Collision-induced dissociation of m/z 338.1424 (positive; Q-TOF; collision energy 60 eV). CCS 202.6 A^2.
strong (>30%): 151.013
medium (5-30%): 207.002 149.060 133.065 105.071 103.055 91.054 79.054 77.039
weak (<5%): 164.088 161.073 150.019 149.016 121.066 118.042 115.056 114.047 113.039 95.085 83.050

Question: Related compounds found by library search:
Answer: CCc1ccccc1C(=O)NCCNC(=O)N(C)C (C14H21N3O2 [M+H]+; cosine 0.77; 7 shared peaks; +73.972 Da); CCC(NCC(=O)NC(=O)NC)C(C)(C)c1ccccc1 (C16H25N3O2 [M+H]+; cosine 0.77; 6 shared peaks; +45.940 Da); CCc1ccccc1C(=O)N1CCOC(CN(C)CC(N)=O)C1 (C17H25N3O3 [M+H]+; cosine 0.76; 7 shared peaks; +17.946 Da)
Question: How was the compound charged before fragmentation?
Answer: [M+H]+
Question: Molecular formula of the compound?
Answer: C17H23NO4S
Question: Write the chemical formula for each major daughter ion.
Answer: 133.065 C9H9O+, 103.055 C8H7+, 79.054 C6H7+
Question: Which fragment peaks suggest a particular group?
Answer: 91.054 = benzyl/tropylium, 77.039 = phenyl
Question: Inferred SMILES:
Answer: CC1Cc2cc(S(=O)(=O)NC3C4CCOC4C3(C)C)ccc2O1
